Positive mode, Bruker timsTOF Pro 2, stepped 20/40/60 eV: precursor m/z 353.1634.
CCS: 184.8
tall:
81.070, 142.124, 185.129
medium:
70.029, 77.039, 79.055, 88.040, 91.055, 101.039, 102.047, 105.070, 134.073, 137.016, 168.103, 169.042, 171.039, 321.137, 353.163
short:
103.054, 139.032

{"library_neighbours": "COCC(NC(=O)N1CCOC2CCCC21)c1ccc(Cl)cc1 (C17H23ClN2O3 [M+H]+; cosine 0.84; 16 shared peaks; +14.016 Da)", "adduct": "[M+H]+", "candidate_formulas": "C18H25ClN2O3 (+2.1 ppm), C17H30Cl2O3 (-3.1 ppm), C24H20N2O (-4.1 ppm), C13H25FN4O4S (-5.5 ppm), C10H22FN8O3P (+7.0 ppm); 60 CHNOPSFCl formulas within 10 ppm", "formula": "C18H25ClN2O3", "fragments": "185.129 C9H17N2O2+, 169.042 C9H10ClO+, 142.124 C8H16NO+, 81.070 C6H9+, 79.055 C6H7+", "smiles": "C1CN(C(=O)NC(COC)c2ccc(Cl)cc2)CC2(CCC2)CO1"}
